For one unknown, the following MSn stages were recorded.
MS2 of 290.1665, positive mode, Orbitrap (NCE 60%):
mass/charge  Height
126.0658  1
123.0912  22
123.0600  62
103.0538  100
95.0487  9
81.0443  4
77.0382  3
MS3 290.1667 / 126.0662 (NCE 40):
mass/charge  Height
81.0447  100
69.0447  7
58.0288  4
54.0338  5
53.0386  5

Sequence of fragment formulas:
C16H21FN3O+, minus C11H13F gives C5H8N3O+
Ionized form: [M+H]+. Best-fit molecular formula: C16H20FN3O. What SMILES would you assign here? CC(C)c1cnn(CC(=O)NC(C)c2ccc(F)cc2)c1.
